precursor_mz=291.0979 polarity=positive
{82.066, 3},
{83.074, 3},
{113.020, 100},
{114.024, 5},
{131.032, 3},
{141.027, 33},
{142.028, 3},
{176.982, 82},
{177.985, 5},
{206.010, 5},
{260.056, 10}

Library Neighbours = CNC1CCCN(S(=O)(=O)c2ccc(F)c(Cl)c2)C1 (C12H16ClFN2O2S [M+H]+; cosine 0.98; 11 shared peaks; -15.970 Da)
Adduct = [M+H]+
Neutral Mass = 290.0901
Formula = C12H16F2N2O2S
Fragments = 260.056 C11H12F2NO2S+, 206.010 C7H6F2NO2S+, 176.982 C6H3F2O2S+, 113.020 C6H3F2+, 83.074 C5H9N+
Neutral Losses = CH5N (methylamine) to 260.056
Smiles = CNC1CCCN(S(=O)(=O)c2ccc(F)c(F)c2)C1
Instrument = Bruker timsTOF Pro 2
Collision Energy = 40 eV
Ccs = 161.2
